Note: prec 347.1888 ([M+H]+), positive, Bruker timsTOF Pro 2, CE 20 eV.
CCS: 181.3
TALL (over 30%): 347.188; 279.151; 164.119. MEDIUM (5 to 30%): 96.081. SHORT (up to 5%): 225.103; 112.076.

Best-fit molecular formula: C18H23FN4O2
Functional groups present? amide, tertiary amine, benzene ring, pyrrolidine, pyrazole, aryl fluoride
Structure, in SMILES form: O=C(CN1CCCC1Cn1cccn1)NCCOc1ccc(F)cc1
